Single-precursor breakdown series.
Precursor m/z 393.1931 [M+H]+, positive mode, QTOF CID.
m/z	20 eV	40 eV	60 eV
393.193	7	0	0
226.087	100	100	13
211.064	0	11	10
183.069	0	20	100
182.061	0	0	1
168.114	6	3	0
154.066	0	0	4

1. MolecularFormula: C22H24N4O3
2. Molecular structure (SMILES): COc1cccc(Nc2ccccc2C(=O)N2CCOC(Cn3cccn3)C2)c1
